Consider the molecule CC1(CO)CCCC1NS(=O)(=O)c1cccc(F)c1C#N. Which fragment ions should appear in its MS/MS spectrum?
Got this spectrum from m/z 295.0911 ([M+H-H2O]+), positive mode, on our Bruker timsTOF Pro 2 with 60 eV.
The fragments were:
strong (>30%): 67.055 100.018 120.025
medium (5-30%): 77.039 79.054 91.055 93.014 93.070 95.086 99.010 109.044 139.997 148.031 159.042
weak (<5%): 65.038 80.050 80.062 81.056 82.065 90.034
CCS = 159.2
